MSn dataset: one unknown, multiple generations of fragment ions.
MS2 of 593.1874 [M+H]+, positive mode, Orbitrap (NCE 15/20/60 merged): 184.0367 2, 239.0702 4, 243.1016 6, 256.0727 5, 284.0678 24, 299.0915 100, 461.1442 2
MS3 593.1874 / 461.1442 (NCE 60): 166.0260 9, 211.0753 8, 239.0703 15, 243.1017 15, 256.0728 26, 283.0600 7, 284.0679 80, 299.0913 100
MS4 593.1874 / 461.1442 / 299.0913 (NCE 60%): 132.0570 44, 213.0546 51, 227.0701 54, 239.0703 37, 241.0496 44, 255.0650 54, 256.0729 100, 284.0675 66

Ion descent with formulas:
C28H33O14+, minus C5H8O4 gives C23H25O10+, minus C6H10O5 gives C17H15O5+
{"formula": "C28H32O14", "np_class": "Shikimates and Phenylpropanoids > Isoflavonoids", "smiles": "COc1ccc(-c2coc3cc(OC4OC(COC5OCC(O)(CO)C5O)C(O)C(O)C4O)c(OC)cc3c2=O)cc1", "main_family": "Rutaceae"}
